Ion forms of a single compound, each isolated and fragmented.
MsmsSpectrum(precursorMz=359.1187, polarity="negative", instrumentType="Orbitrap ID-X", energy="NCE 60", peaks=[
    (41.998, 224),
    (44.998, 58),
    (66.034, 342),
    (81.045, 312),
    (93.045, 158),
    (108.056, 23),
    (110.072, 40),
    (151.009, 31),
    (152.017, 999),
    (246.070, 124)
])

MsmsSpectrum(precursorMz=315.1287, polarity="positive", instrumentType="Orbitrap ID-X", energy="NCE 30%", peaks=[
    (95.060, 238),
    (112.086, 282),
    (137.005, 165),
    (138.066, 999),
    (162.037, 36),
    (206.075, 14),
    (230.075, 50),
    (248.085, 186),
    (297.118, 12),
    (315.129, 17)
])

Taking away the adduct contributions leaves 314.1205 from 359.1187 as [M+HCOO]-, 314.1214 from 315.1287 as [M+H]+.
{"formula": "C16H18N4OS", "fragments": "from the [M+HCOO]- precursor, 246.070 C12H12N3OS-; 93.045 C5H5N2-; 81.045 C4H5N2-; 66.034 C4H4N-; 41.998 CNO-", "smiles": "c1nc[nH]c1CCNC(=O)CC(c1ccsc1)n1cccc1"}
